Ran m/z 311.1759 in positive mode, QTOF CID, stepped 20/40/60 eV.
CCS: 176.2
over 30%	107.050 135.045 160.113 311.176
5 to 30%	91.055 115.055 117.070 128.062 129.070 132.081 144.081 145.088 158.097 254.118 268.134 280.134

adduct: [M+H]+
neutral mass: 310.1681
formula: C19H22N2O2
precursor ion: C19H23N2O2+
fragments: 268.134 C17H18NO2+; 160.113 C11H14N+; 158.097 C11H12N+; 135.045 C8H7O2+; 117.070 C9H9+; 115.055 C9H7+; 107.050 C7H7O+; 91.055 C7H7+
diagnostic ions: 91.055 = benzyl/tropylium
smiles: CN1CCC(NCc2ccc(C(=O)O)cc2)C1c1ccccc1
